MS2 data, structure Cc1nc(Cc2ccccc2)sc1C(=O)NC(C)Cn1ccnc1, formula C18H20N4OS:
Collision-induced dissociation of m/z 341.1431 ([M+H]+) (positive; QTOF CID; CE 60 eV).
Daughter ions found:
# BIG PEAKS
91.054
# MID-SIZE PEAKS
70.995, 103.054, 144.081, 147.027, 148.034, 188.054, 216.048
# SMALL PEAKS
161.043, 190.051
